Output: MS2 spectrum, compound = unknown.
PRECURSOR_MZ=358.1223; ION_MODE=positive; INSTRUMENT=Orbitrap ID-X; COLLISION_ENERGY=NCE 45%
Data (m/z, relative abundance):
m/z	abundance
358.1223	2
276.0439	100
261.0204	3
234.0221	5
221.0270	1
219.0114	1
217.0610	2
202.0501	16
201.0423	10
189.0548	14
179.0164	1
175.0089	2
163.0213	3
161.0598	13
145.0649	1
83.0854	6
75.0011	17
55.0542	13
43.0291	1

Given [M+H]+, one obtains M = 358.1223 - 1.0073 = 357.1150 Da.
Got 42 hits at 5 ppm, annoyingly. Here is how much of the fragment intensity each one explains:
C10H21ClFN7O2S +0.1 ppm, 90%
C9H21FN7O3PS +0.6 ppm, 97%
C18H19N3O3S +0.9 ppm, 100%
Note: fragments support C18H19N3O3S best. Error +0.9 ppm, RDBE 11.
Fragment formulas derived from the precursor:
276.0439 C12H10N3O3S+, loss of C6H10
83.0854 C6H11+, loss of C12H9N3O3S
55.0542 C4H7+, loss of C14H13N3O3S
Rough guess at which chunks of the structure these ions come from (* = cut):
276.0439 *Nc1nnc(-c2cc3cc(OC)ccc3oc2=O)s1
83.0854 *C1CCCCC1
Conclusion: 3-[5-(cyclohexylamino)-1,3,4-thiadiazol-2-yl]-6-methoxy-2H-chromen-2-one, C18H19N3O3S, c1c(-c2nnc(NC3CCCCC3)s2)c(=O)oc2ccc(OC)cc12.
